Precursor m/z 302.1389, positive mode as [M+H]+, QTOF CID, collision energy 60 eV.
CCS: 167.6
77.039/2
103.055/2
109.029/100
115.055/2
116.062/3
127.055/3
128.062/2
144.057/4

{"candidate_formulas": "C17H19NO4 (+0.7 ppm), C11H25Cl2N3O2 (-2.5 ppm), C15H24FNS2 (-6.0 ppm), C11H24ClNO6 (+8.0 ppm), C12H25F2NOS2 (-9.8 ppm); 32 CHNOPSFCl formulas within 10 ppm", "formula": "C17H19NO4", "precursor_ion": "C17H20NO4+", "fragments": "144.057 C10H8O+; 116.062 C9H8+; 109.029 C6H5O2+", "rdbe": "9", "groups": "amide; alcohol; methoxy; benzene ring; pyrrolidine; furan", "smiles": "COc1cccc(C2CC(O)CN2C(=O)c2ccoc2C)c1", "name": "5-(3-methoxyphenyl)-1-(2-methylfuran-3-carbonyl)pyrrolidin-3-ol"}
